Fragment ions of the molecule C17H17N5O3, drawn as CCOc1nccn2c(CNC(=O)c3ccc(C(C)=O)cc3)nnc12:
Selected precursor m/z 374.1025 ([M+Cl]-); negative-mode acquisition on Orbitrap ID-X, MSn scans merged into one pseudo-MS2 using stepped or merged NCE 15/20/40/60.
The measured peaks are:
mass/charge	rel_int	Annotation
64.006	0.11
91.017	0.05
92.025	0.05
107.012	0.03
134.023	0.09
163.062	0.02	C7H7N4O-
218.067	0.05	C9H8N5O2-
310.093	0.02	C15H12N5O3-
338.124	1.00	C17H16N5O3-
